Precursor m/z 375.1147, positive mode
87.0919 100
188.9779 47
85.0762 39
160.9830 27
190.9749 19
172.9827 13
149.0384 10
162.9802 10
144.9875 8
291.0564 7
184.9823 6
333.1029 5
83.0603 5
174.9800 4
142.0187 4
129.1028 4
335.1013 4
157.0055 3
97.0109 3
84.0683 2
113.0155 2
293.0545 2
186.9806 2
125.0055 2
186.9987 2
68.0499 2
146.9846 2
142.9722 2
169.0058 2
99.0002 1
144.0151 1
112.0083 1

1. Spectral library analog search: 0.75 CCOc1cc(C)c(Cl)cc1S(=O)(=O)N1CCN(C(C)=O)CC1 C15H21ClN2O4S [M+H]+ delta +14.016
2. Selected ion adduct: [M+H]+
3. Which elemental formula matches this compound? C16H23ClN2O4S
4. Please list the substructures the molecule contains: amide, sulfonamide, benzene ring, piperazine, aryl chloride
5. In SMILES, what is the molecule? O(CCC)c1cc(C)c(Cl)cc1S(=O)(=O)N1CCN(C(C)=O)CC1
6. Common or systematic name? 1-[4-(5-chloro-4-methyl-2-propoxybenzenesulfonyl)piperazin-1-yl]ethan-1-one
7. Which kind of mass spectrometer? Bruker timsTOF Pro 2
8. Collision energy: 40 eV
9. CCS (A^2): 188.4
